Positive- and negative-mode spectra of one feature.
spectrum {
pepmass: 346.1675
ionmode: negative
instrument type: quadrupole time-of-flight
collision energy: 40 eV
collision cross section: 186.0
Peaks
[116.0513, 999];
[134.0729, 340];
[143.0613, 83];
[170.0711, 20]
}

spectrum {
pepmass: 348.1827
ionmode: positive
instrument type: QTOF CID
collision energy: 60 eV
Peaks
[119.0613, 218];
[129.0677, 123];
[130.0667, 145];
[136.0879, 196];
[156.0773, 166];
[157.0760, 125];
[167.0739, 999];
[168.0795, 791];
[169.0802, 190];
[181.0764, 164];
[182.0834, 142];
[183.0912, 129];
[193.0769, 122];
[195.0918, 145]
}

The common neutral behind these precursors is 347.1748 from 346.1675 as [M-H]-; 347.1754 from 348.1827 as [M+H]+.
Which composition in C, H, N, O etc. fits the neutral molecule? C20H21N5O
Give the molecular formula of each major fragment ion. from the [M-H]- precursor, 143.0613 C9H7N2-; 134.0729 C7H8N3-
Best-matching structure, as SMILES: c1ccc(-n2nccc2C2OCCC2Nc2ccnc(C3CC3)n2)cc1
